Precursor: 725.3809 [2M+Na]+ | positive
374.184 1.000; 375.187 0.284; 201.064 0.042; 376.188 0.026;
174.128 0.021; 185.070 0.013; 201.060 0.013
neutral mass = 351.1947
formula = C21H25N3O2
precursor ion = C42H50N6NaO4+
fragments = 374.184 C21H25N3NaO2+; 201.064 C9H10N2NaO2+
smiles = CCC1Cc2ccccc2CN1CC(=O)Nc1cccc(NC(C)=O)c1
name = N-(3-acetamidophenyl)-2-(3-ethyl-1,2,3,4-tetrahydroisoquinolin-2-yl)acetamide
instrument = Bruker timsTOF Pro 2
collision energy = 60 eV
ccs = 271.7
